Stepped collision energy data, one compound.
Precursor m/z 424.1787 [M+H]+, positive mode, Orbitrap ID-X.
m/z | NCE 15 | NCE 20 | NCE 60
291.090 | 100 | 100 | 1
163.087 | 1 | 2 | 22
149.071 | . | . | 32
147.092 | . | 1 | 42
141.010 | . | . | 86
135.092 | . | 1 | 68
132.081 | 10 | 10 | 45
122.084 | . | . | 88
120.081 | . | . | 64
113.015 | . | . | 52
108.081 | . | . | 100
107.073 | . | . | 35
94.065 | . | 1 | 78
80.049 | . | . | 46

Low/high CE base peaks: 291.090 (C15H16ClN2O2+) / 108.081 (C7H10N+).
{"formula": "C24H26ClN3O2", "smiles": "Cn1cccc1C(CNC(=O)COc1ccc(Cl)cc1)N1CCc2ccccc2C1"}
